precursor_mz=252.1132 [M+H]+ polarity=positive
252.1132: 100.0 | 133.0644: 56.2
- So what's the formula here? C15H13N3O
- RDBE: 11
- SMILES: Cc1ccc(C)c(-c2nc(-c3ccccn3)no2)c1
- Instrument: Orbitrap ID-X
- Collision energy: NCE 20%
